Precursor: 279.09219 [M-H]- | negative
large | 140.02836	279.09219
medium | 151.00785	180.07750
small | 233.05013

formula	C12H16N4O2S
smiles	C1C2CN(C(=O)Nc3nc(C4CC4)ns3)CCC12O
name	rac-(1R,6R)-N-(3-cyclopropyl-1,2,4-thiadiazol-5-yl)-6-hydroxy-3-azabicyclo[4.1.0]heptane-3-carboxamide
instrument	Orbitrap ID-X
collision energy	NCE 20
